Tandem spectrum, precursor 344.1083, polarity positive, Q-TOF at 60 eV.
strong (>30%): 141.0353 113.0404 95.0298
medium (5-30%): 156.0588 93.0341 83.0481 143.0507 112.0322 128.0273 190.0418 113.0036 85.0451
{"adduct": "[M+H]+", "neutral_mass": "343.1002", "precursor_ion": "C14H19FN3O4S+", "fragments": "143.0507 C7H8FO2+, 141.0353 C7H6FO2+, 128.0273 C4H6N3S+, 113.0404 C6H6FO+, 95.0298 C6H4F+", "formula": "C14H18FN3O4S", "rdbe": "7", "groups": "methoxy; aniline nitrogen; sulfonamide; benzene ring; pyrazole; aryl fluoride", "smiles": "COc1cc(F)c(S(=O)(=O)Nc2ccnn2C(C)C)cc1OC", "name": "2-fluoro-4,5-dimethoxy-N-[1-(propan-2-yl)-1H-pyrazol-5-yl]benzene-1-sulfonamide"}
